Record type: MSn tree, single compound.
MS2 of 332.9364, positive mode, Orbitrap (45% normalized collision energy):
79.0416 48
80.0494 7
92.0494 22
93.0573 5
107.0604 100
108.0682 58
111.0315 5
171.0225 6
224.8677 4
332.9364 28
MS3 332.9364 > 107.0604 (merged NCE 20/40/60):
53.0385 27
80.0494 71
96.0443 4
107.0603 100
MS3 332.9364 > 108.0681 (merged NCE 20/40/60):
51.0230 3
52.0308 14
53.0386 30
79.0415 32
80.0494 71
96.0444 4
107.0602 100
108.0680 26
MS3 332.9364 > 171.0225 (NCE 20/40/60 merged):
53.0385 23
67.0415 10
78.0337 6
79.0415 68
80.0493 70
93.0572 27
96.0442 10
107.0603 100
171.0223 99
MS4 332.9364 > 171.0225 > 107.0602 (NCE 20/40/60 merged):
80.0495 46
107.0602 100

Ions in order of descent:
C10H10BrN2O2S2+ -(C4H3BrO2S2)-> C6H7N2+
C10H10BrN2O2S2+ -(C4H2BrO2S2)-> C6H8N2+
C10H10BrN2O2S2+ -(C4H3BrS)-> C6H7N2O2S+ -(O2S)-> C6H7N2+
Ionized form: [M+H]+. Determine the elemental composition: C10H9BrN2O2S2. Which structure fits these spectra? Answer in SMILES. O=S(=O)(NCc1cccnc1)c1ccc(Br)s1.
